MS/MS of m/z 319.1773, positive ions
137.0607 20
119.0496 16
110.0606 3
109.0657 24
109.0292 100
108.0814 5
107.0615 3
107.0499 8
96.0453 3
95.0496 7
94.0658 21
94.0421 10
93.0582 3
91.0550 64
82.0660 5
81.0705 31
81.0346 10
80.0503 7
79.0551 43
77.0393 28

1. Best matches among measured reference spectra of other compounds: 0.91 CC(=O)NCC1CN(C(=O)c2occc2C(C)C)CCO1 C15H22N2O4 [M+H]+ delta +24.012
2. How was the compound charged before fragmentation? [M+H]+
3. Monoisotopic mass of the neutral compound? 318.1692
4. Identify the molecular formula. C16H22N4O3
5. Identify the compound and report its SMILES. COC1CN(C(=O)c2occc2C(C)C)CC1c1cn(C)nn1
6. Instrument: Bruker timsTOF Pro 2
7. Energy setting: 60 eV
8. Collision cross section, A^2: 174.5
